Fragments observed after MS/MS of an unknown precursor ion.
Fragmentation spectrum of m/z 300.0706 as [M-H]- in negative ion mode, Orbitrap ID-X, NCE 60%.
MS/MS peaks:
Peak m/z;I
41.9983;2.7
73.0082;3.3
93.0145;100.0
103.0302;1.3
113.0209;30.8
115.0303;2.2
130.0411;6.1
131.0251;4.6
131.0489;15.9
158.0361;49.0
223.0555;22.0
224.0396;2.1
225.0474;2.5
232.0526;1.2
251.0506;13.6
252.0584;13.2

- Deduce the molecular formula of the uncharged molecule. C14H9F2N5O
- What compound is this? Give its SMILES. O=C(Nc1ccc(-n2cnnn2)cc1)c1ccc(F)cc1F
